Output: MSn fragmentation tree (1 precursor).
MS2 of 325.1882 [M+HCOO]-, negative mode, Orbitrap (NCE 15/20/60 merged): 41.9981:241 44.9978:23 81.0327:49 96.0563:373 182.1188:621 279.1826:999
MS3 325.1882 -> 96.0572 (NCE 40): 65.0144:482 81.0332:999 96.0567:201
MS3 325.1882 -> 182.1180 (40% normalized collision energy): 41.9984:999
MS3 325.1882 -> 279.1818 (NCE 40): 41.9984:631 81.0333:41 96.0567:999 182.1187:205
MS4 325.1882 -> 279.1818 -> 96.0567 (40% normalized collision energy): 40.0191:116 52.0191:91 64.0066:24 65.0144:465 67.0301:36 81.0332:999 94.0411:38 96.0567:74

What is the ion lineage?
C15H25N4O4- -(C11H19NO4)-> C4H6N3-
C15H25N4O4- -(C5H9N3O2)-> C10H16NO2-
C15H25N4O4- -(CH2O2)-> C14H23N4O2- -(C10H17NO2)-> C4H6N3-
- Neutral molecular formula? C14H24N4O2
- Proposed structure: C1(C(C)(CO)NC(=O)Nc2ccnn2C)CCCCC1
